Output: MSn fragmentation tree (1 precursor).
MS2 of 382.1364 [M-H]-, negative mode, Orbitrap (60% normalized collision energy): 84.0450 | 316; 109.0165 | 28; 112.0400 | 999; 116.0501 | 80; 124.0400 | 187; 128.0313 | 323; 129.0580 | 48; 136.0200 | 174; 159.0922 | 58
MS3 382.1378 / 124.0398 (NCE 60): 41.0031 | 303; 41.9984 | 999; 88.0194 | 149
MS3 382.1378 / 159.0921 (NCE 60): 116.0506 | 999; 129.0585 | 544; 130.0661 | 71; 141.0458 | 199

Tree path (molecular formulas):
C21H18F2N3O2-, minus C15H12F2N2 gives C6H6NO2-
C21H18F2N3O2-, minus C11H7F2NO2 gives C10H11N2-
formula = C21H19F2N3O2
smiles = c12ccccc1cc(CN(C)C(=O)C1CC(=O)N(c3c(F)cccc3F)C1)[nH]2
